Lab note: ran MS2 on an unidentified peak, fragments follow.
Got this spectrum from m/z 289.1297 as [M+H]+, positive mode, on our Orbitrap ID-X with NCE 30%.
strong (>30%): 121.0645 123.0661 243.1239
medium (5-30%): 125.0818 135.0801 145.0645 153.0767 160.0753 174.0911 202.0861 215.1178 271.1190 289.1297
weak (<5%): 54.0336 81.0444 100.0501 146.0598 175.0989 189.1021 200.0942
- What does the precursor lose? H2O (water) to 271.1190
- Formula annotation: C14H16N4O3
- Putative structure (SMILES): COc1cccc(C(O)C(=O)N2CCn3cnnc3C2)c1
